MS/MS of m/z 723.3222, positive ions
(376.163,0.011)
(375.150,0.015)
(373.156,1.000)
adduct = [2M+Na]+
formula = C18H26N2O3S
precursor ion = C36H52N4NaO6S2+
instrument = Bruker timsTOF Pro 2
collision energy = 60 eV
ccs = 261.7
